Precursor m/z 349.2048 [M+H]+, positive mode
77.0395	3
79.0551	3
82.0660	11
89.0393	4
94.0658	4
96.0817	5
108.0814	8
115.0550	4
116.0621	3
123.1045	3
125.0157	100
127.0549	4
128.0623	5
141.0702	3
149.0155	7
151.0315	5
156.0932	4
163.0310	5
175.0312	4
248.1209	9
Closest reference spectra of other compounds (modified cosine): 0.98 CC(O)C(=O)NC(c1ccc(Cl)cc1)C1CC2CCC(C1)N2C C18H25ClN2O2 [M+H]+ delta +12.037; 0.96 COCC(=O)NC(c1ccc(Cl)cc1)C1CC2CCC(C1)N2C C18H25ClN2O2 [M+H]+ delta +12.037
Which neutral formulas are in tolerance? C10H24N10O4 (-1.9 ppm), C20H29ClN2O (+2.0 ppm), C12H27F3N4O4 (-2.6 ppm), C18H34ClO2P (-2.8 ppm), C14H28N4O6 (-9.7 ppm); 33 CHNOPSFCl formulas within 10 ppm
Neutral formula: C20H29ClN2O
Main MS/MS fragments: 248.1209 C15H19ClN+, 149.0155 C9H6Cl+, 125.0157 C7H6Cl+, 108.0814 C7H10N+, 82.0660 C5H8N+
Proposed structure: CC(C)CC(=O)NC(c1ccc(Cl)cc1)C1CC2CCC(C1)N2C
Instrument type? Bruker timsTOF Pro 2
Which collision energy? 60 eV
Collision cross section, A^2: 189.9
